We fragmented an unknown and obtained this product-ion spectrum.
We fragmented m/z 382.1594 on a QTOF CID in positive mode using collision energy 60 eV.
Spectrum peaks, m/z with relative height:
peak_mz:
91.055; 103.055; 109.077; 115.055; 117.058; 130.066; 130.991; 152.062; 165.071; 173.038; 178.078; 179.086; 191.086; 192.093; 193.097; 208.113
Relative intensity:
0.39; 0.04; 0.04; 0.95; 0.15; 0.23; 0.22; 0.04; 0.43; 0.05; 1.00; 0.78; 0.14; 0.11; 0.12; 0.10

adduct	[M+H]+
neutral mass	381.1511
precursor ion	C21H24N3O2S+
fragments	179.086 C14H11+; 178.078 C14H10+; 165.071 C13H9+; 130.991 C3H3N2O2S+; 130.066 C9H8N+; 117.058 C8H7N+; 115.055 C9H7+; 91.055 C7H7+
diagnostic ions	91.055 = benzyl/tropylium
formula	C21H23N3O2S
rdbe	12
groups	sulfonamide, benzene ring, imidazole
smiles	CC(C)n1cnc(S(=O)(=O)N2Cc3ccccc3C(c3ccccc3)C2)c1
